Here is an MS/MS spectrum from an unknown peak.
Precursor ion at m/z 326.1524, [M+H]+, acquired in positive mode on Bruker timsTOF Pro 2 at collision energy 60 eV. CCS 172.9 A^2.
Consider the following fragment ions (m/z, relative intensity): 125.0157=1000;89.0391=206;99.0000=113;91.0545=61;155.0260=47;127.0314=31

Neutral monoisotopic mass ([M+H]+): 326.1524 - 1.0073 = 325.1451 Da
Mass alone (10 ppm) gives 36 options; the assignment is C17H24ClNO3, error +2.0 ppm, RDBE 6.
Top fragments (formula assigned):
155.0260 C8H8ClO+, loss of C9H17NO2
127.0314 C7H8Cl+, loss of C10H17NO3
125.0157 C7H6Cl+, loss of C10H19NO3; chlorobenzyl
99.0000 C5H4Cl+, loss of C12H21NO3
91.0545 C7H7+, loss of C10H18ClNO3; benzyl/tropylium
89.0391 C7H5+, loss of C10H20ClNO3
Explained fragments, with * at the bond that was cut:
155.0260 *Cc1cc(Cl)ccc1OC
127.0314 *Cc1cc(Cl)ccc1*
125.0157 *Cc1cc(Cl)ccc1*
Final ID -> COc1ccc(Cl)cc1CN1CCCC1C1COCCC1O | C17H24ClNO3
